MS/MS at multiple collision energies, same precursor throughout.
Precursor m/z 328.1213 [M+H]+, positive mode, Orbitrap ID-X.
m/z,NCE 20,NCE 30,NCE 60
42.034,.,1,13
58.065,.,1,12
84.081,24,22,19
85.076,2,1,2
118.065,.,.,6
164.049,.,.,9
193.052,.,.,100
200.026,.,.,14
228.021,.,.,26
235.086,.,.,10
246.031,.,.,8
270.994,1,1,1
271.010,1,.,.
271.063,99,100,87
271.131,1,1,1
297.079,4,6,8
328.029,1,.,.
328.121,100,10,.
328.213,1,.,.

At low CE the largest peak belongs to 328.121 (C18H19ClN3O+); by high CE, 193.052 (C10H10ClN2+) is largest.
{"fragments": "271.063 C15H12ClN2O+; 228.021 C13H7ClNO+; 200.026 C12H7ClN+; 193.052 C10H10ClN2+; 84.081 C5H10N+; 58.065 C3H8N+; 42.034 C2H4N+", "formula": "C18H18ClN3O", "name": "loxapine", "smiles": "CN1CCN(C2=Nc3ccccc3Oc3ccc(Cl)cc32)CC1"}
